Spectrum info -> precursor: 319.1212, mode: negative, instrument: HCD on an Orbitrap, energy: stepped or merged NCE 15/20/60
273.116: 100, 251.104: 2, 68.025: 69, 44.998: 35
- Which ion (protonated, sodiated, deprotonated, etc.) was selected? [M+HCOO]-
- Possible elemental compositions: C14H15FN4O (0.0 ppm), C10H20F2O6 (+0.7 ppm), C13H22O4S (-3.2 ppm), C9H15F5N4 (+4.8 ppm), C13H19FO5 (+4.9 ppm); 10 CHNOPSFCl formulas within 5 ppm
- Chemical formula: C14H15FN4O
- Label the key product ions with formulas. 273.116 C14H14FN4O-, 68.025 C2H2N3-
- List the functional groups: amide; benzene ring; aryl fluoride
- Assigned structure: Cc1cc(C(=O)NC2CC(n3cncn3)C2)ccc1F
